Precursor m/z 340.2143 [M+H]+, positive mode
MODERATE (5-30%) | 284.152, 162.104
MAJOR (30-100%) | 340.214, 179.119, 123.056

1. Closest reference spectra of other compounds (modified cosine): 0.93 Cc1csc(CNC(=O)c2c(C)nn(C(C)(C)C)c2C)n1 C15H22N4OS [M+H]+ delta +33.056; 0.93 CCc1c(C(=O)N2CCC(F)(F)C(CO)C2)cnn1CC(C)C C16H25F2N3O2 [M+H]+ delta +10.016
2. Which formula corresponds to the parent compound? C19H25N5O
3. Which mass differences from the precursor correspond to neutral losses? C4H8 (butene) to 284.152
4. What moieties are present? amide, benzene ring, imidazole, pyrazole
5. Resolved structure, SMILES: CCc1c(C(=O)N(C)Cc2nc3ccccc3[nH]2)cnn1C(C)(C)C
6. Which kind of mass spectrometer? Bruker timsTOF Pro 2
7. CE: 20 eV
8. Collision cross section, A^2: 189.2
